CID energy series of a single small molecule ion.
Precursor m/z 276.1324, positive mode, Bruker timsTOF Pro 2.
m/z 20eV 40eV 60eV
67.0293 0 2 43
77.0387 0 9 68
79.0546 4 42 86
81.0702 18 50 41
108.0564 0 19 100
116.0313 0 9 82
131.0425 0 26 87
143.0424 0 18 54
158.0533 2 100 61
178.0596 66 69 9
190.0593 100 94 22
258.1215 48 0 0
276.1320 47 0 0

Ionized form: [M+H]+
Propose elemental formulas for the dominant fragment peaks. 258.1215 C12H15F3N3+, 190.0593 C7H7F3N3+, 178.0596 C6H7F3N3+, 81.0702 C6H9+, 79.0546 C6H7+, 77.0387 C6H5+
Neutral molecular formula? C12H16F3N3O
Enter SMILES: Cc1cc(C(F)(F)F)nc(NCC2(CO)CCC2)n1
Compound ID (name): [1-({[4-methyl-6-(trifluoromethyl)pyrimidin-2-yl]amino}methyl)cyclobutyl]methanol
